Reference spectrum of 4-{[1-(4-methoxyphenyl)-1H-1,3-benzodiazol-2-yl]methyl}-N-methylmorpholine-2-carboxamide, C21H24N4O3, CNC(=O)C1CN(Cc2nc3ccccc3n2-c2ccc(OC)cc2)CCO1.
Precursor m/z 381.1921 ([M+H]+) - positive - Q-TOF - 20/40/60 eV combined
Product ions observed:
157.098 ... 0.186 C7H13N2O2+
193.077 ... 0.070 C13H9N2+
194.085 ... 0.084 C13H10N2+
205.077 ... 0.040 C14H9N2+
206.085 ... 0.533 C14H10N2+
222.079 ... 0.144 C14H10N2O+
237.103 ... 0.662 C15H13N2O+
381.194 ... 1.000 C21H25N4O3+
Ion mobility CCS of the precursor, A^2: 193.7
